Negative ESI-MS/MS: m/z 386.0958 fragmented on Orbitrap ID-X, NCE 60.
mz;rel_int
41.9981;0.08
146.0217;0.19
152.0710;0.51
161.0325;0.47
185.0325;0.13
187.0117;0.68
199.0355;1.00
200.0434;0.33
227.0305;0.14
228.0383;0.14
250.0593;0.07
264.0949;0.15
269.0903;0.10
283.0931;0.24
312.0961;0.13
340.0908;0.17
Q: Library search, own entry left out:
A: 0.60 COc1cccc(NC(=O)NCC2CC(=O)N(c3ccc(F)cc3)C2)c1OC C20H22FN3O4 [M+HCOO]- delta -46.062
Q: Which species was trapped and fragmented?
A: [M+HCOO]-
Q: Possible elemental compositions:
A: C18H13F2N3O2 (0.0 ppm), C8H20ClN9S2 (+1.3 ppm), C15H14F3N3O3 (-3.3 ppm); 41 CHNOPSFCl formulas within 5 ppm
Q: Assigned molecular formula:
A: C15H14F3N3O3
Q: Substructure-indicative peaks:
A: 41.9981 = cyanate
Q: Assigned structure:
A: O=C(Nc1ccc(C(F)(F)F)nc1)c1coc(C2CCOCC2)n1
